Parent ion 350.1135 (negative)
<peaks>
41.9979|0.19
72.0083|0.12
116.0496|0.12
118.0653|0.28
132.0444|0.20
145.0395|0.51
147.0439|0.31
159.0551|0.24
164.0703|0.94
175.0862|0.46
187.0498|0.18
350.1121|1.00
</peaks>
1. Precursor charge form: [M-H]-
2. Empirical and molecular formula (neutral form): C19H17N3O4
3. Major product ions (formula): 187.0498 C10H7N2O2-, 164.0703 C9H10NO2-, 159.0551 C9H7N2O-, 145.0395 C8H5N2O-, 118.0653 C8H8N-, 116.0496 C8H6N-, 72.0083 C2H2NO2-, 41.9979 CNO-
4. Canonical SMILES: O=C(Cn1ncc2ccccc2c1=O)NC(Cc1ccccc1)C(=O)O
5. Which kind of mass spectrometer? Orbitrap ID-X
6. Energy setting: stepped or merged NCE 20/30/60
